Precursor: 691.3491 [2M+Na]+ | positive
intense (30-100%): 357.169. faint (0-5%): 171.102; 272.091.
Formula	C20H22N4O
Smiles	CC(C)(C)c1ccc(NC(=O)c2cn(Cc3ccccc3)nn2)cc1
Instrument	Bruker timsTOF Pro 2
Collision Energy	20/40/60 eV combined
Ccs	287.8
